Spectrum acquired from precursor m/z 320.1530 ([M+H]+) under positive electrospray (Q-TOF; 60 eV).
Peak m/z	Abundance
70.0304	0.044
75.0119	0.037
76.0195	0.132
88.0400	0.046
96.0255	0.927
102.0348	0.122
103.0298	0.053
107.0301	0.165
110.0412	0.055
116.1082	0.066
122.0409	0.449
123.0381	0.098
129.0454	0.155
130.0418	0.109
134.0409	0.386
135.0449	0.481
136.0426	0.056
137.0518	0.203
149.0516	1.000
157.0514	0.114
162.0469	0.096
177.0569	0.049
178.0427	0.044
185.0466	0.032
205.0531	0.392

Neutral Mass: 319.1445
Formula: C15H18FN5O2
Smiles: CCC1COCCN1C(=O)Nc1ccn(-c2ncccc2F)n1
